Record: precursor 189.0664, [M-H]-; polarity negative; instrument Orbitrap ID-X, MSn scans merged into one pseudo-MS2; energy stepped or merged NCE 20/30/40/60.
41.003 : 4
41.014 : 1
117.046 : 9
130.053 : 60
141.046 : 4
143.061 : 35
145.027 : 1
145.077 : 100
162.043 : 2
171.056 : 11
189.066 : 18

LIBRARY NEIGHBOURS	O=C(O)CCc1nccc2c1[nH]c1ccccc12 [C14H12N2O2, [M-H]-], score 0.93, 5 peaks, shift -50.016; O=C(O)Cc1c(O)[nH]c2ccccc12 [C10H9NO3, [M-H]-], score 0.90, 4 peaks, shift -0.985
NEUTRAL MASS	190.0742
CANDIDATE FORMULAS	C5H11ClN6 (+1.6 ppm), C10H10N2O2 (-2.9 ppm), C5H10F4N2O (+3.9 ppm)
FORMULA	C10H10N2O2
FRAGMENTS	171.056 C10H7N2O-; 145.077 C9H9N2-; 143.061 C9H7N2-; 130.053 C8H6N2-; 117.046 C7H5N2-
RDBE	7
SMILES	O=C(O)CCc1nc2ccccc2[nH]1
NAME	Procodazole
